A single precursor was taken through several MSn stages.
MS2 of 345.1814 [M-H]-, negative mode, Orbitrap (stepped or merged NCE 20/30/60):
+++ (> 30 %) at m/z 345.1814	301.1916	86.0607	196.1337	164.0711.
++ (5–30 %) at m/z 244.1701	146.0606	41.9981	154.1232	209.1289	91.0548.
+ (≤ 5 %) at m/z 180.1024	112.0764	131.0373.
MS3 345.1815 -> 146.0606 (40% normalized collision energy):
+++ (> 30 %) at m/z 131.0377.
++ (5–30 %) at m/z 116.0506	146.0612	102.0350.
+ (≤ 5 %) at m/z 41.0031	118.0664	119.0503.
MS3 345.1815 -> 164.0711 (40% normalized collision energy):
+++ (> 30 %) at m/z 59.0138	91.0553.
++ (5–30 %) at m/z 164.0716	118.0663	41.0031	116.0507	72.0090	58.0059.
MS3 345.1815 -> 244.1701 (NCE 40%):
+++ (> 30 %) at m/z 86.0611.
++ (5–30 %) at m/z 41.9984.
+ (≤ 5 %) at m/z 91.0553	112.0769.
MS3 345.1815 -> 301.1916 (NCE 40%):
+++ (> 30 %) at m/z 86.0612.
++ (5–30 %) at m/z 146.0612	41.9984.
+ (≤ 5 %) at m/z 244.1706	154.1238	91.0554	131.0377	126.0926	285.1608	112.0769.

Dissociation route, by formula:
C19H25N2O4- -(C10H17NO3)-> C9H8NO-
C19H25N2O4- -(C10H15NO2)-> C9H10NO2-
C19H25N2O4- -(CO2)-> C18H25N2O2-
Formula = C19H26N2O4
Smiles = c1ccccc1CN(CC(=O)O)C(=O)C1CCN(C(=O)C(C)C)CC1
